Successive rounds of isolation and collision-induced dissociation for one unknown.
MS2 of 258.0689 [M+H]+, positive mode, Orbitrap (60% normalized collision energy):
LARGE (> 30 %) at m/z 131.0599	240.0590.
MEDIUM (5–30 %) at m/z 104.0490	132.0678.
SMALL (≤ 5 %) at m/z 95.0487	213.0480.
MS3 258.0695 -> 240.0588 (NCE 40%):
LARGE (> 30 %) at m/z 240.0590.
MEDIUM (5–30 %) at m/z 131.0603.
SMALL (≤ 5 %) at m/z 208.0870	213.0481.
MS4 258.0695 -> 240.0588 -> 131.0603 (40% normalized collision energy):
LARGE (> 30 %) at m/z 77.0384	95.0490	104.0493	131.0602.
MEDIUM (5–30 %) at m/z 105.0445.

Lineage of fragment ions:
C13H12N3OS+ -(H2O)-> C13H10N3S+ -(C5H3NS)-> C8H7N2+
{"formula": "C13H11N3OS", "smiles": "ON=C(Cc1nc2ccccc2[nH]1)c1cccs1", "name": "(1Z)-2-(1H-benzimidazol-2-yl)-1-thien-2-ylethanone oxime"}
